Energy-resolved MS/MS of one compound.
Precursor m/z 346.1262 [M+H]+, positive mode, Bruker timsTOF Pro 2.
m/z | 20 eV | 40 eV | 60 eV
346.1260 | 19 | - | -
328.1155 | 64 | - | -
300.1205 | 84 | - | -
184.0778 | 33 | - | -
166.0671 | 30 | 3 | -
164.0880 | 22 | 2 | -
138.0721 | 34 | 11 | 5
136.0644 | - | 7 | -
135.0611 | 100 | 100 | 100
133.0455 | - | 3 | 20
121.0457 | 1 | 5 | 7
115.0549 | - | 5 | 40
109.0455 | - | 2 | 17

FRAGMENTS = 328.1155 C19H16F2NO2+; 300.1205 C18H16F2NO+
FORMULA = C19H17F2NO3
SMILES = C1(C(=O)NCC(C(=O)O)c2ccc(F)cc2)CCc2cc(F)ccc21
